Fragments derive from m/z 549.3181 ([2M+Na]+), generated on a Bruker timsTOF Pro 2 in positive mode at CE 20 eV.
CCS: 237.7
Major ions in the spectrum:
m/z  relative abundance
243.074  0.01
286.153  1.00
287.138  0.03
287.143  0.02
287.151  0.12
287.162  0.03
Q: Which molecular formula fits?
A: C14H21N3O2
Q: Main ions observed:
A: 286.153 C14H21N3NaO2+
